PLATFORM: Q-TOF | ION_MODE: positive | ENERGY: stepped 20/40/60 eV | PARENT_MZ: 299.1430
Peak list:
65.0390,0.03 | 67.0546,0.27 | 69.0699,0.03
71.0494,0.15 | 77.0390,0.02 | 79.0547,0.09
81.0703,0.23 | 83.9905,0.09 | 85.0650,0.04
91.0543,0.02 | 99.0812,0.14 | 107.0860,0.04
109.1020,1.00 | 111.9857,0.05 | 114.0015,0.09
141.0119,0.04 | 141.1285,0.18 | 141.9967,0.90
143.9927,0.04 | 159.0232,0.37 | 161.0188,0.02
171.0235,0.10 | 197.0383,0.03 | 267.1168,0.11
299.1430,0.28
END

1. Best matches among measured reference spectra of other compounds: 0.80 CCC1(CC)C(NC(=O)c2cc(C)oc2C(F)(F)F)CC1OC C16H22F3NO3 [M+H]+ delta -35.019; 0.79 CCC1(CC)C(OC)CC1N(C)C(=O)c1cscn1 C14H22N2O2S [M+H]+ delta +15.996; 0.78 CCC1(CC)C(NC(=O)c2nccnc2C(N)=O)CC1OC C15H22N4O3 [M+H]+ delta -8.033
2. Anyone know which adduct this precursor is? [M+H]+
3. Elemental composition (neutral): C14H22N2O3S
4. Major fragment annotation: 141.9967 C5H4NO2S+, 109.1020 C8H13+, 67.0546 C5H7+
5. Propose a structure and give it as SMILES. CCC1(CC)C(NC(=O)c2csc(CO)n2)CC1OC
